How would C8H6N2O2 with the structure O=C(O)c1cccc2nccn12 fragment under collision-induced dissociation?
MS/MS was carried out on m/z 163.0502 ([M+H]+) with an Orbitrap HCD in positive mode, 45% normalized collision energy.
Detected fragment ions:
over 30%: 78.0335, 96.0441, 119.0601 [C7H7N2+], 163.0501 [C8H7N2O2+]. 5 to 30%: 117.0445 [C7H5N2+], 145.0395 [C8H5N2O+]. up to 5%: 51.0227.
